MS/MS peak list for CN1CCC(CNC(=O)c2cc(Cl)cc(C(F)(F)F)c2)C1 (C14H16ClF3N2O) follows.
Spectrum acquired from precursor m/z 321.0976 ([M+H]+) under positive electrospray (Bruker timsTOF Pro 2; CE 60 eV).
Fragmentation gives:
96.082(4%) C6H10N+
144.019(4%)
178.988(100%) C7H3ClF3+
193.003(4%)
206.984(31%)
CCS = 176.6
